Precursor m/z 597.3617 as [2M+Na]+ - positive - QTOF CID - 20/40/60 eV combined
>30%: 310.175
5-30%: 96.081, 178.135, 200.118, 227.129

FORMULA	C14H21N7
SMILES	Cc1cnn(CC2CCCN2Cc2nnnn2C2CC2)c1
